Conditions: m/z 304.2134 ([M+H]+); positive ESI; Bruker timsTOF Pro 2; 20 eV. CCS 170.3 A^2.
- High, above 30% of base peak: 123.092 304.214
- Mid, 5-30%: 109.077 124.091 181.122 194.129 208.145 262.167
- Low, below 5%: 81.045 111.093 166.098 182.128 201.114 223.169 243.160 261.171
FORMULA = C16H25N5O
SMILES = Cc1n[nH]c(C)c1C1COCCN1Cc1ccnn1C(C)C
